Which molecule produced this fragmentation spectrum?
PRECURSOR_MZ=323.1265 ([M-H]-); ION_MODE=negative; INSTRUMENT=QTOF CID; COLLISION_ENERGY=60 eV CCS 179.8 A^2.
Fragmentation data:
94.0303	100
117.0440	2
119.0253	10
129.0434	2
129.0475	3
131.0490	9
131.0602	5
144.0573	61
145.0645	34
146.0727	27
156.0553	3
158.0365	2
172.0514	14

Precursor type [M-H]-; M(neutral) = 323.1265 + 1.0073 = 324.1338 Da.
Mass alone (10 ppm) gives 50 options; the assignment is C16H16N6O2, error +0.9 ppm, RDBE 12.
What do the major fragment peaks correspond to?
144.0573 C8H6N3-, loss of C8H9N3O2
131.0602 C8H7N2-, loss of C8H8N4O2
129.0475 C8H5N2-, loss of C8H10N4O2
119.0253 C6H3N2O-, loss of C10H12N4O
94.0303 C5H4NO-, loss of C11H11N5O
Matched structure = 2-ethoxy-N-[2-methyl-3-(1H-1,2,3,4-tetrazol-1-yl)phenyl]pyridine-3-carboxamide, C16H16N6O2, CCOc1ncccc1C(=O)Nc1cccc(-n2cnnn2)c1C
